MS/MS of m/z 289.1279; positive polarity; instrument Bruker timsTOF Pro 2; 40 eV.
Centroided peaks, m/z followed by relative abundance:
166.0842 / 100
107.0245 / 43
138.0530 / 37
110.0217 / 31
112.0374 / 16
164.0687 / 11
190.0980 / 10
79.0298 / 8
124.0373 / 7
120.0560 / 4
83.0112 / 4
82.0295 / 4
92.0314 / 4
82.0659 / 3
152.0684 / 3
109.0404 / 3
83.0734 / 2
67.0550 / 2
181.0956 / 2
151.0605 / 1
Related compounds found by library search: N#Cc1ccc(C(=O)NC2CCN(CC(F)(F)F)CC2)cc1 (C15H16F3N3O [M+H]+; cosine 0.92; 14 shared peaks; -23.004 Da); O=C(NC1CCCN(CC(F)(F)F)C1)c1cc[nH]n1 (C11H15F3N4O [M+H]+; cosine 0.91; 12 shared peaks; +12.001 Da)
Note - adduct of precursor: [M+H]+
Candidate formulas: C13H20O7 (-1.0 ppm), C12H15F3N4O (+2.9 ppm), C14H16N4O3 (-5.6 ppm), C11H19F3O5 (+7.5 ppm), C11H17FN4O4 (-9.6 ppm); 31 CHNOPSFCl formulas within 10 ppm
Give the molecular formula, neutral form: C12H15F3N4O
Top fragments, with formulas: 166.0842 C7H11F3N+; 138.0530 C5H7F3N+; 107.0245 C5H3N2O+
Compound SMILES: O=C(NC1CCCN(CC(F)(F)F)C1)c1cncnc1
